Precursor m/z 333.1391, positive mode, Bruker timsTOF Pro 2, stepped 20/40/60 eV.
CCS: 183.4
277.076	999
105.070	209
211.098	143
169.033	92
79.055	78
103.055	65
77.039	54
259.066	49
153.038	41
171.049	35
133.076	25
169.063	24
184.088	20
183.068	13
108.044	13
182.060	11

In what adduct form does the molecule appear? [M+H]+
MolecularFormula: C16H20N4O2S
Which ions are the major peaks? 277.076 C12H13N4O2S+; 169.033 C8H9O2S+; 105.070 C8H9+; 103.055 C8H7+; 79.055 C6H7+
Which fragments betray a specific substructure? 77.039 = phenyl
Index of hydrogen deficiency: 9
Molecule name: N-(1-tert-butyl-4-cyano-1H-pyrazol-3-yl)-4-ethylbenzene-1-sulfonamide
Resolved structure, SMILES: CCc1ccc(S(=O)(=O)Nc2nn(C(C)(C)C)cc2C#N)cc1
